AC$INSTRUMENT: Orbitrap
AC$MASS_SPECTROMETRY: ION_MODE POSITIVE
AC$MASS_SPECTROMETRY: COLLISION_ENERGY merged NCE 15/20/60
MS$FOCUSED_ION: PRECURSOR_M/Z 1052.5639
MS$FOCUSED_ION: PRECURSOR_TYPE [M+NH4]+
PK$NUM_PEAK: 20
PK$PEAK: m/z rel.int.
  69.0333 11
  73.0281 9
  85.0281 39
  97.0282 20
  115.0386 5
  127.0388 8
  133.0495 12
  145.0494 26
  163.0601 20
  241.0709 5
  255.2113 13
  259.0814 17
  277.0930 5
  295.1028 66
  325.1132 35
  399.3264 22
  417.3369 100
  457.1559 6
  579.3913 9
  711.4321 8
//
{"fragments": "417.3369 C27H45O3+, 399.3264 C27H43O2+, 255.2113 C19H27+, 163.0601 C6H11O5+, 145.0494 C6H9O4+, 133.0495 C5H9O4+, 97.0282 C5H5O2+, 85.0281 C4H5O2+", "formula": "C50H82O22", "rdbe": "10", "class": "Steroids and steroid derivatives / Steroidal glycosides", "np_class": "Terpenoids > Steroids", "groups": "alcohol, glycoside, steroid-type tetracycle", "smiles": "O(C1OC(CO)C(O)C(O)C1O)C1C(COC2OCC(O)C(O)C2O)OC(OC2C(CO)OC(OC3CCC4(C)C(CCC5C4CCC4(C)C5CC5OC6(CCC(C)CO6)C(C)C54)C3)C(O)C2O)C(O)C1O", "reported_from": "Asparagus filicinus"}
